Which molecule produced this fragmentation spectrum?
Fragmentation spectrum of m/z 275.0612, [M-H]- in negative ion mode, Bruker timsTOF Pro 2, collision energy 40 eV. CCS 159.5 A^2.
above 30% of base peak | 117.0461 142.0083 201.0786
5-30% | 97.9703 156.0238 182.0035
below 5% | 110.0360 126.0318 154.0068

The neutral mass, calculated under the [M-H]- assumption, is 275.0612 + 1.0073 = 276.0685 Da.
Taking C12H12N4O2S from the 42 candidates at 10 ppm (+1.4 ppm error, RDBE 9).
Consistent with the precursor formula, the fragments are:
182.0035 C6H4N3O2S-, loss of C6H7N
156.0238 C5H6N3OS-, loss of C7H5NO
142.0083 C4H4N3OS-, loss of C8H7NO
Spectrum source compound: Cc1n[nH]c(SCC(=O)Nc2ccccc2)nc1=O, C12H12N4O2S.
